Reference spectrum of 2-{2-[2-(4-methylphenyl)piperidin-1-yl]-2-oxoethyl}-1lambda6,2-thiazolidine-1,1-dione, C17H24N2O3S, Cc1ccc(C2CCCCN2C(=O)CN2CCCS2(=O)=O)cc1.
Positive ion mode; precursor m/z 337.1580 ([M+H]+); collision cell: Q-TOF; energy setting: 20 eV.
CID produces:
strong [>30%]: [337.1591 [C17H25N2O3S+]	179.0497	159.1177 [C12H15+]	134.0278 [C4H8NO2S+]]
medium [5-30%]: [191.0496	176.1448 [C12H18N+]	105.0708 [C8H9+]]
weak [<5%]: [245.0964 [C10H17N2O3S+]]
